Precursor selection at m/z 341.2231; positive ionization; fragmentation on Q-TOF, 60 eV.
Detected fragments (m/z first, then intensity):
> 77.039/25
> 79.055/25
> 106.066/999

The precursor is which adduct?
[M+H]+
Elemental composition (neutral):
C21H28N2O2
Note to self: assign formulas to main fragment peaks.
106.066 C7H8N+
Structural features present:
amide; benzene ring
Connectivity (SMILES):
CC(C)=CC1C(C(=O)NCc2ccc(NC(=O)C3CC3)cc2)C1(C)C
